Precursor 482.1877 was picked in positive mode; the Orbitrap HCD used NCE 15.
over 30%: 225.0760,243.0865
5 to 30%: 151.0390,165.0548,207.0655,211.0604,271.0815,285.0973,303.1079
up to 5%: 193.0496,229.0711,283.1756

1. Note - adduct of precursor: [M+NH4]+
2. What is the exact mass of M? 464.1530
3. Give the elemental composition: C19H28O13
4. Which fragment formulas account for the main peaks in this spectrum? 303.1079 C13H19O8+; 285.0973 C13H17O7+; 271.0815 C12H15O7+; 243.0865 C11H15O6+; 225.0760 C11H13O5+; 211.0604 C10H11O5+; 207.0655 C11H11O4+; 165.0548 C9H9O3+
5. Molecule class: Lipids and lipid-like molecules > Prenol lipids > Terpene glycosides
6. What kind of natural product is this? Terpenoids / Monoterpenoids
7. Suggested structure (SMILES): COC(=O)C1=COC(OC2OC(CO)C(O)C(O)C2O)C(C(C)OC(C)=O)C1CC(=O)O
8. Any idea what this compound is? Diderroside
9. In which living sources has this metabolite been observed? Calycophyllum spruceanum
